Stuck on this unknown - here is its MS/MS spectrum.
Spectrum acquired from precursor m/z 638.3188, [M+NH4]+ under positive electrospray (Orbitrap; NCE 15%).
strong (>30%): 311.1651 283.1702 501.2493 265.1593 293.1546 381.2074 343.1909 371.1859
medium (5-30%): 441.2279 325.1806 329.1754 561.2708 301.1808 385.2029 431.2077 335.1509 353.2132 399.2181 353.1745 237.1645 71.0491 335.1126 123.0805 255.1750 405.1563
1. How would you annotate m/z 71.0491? C4H7O+
2. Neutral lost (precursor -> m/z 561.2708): C2H7NO2
3. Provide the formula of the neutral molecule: C32H44O12
4. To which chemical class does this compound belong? Diterpenoids
5. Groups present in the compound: ester, ketone
6. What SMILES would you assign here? C=C1C(OC(C)=O)C(OC(=O)C(C)C)C(=O)C(C)(C)C=CC(C)C(=O)C2(OC(C)=O)CC(C)C(OC(C)=O)C2C1OC(C)=O
7. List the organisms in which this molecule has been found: Euphorbia paralias
